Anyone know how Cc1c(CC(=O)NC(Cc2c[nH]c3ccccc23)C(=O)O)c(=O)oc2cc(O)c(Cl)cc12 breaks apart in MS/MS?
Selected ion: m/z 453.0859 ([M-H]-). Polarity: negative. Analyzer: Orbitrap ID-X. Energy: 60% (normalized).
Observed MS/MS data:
abundant, >30%	116.0499, 169.0054, 187.0393, 221.0004
less abundant, 5-30%	74.0241, 142.0654, 142.9899, 248.9956
